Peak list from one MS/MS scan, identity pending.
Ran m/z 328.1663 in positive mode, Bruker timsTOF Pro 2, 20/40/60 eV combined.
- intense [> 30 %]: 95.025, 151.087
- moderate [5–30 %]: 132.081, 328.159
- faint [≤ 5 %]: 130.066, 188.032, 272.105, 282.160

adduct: [M+H]+
formula: C18H21N3O3
name: 2-(1-tert-butyl-1H-pyrazole-4-carbonyl)-1,2,3,4-tetrahydroisoquinoline-3-carboxylic acid
smiles: c1c(C(=O)N2Cc3ccccc3CC2C(=O)O)cnn1C(C)(C)C
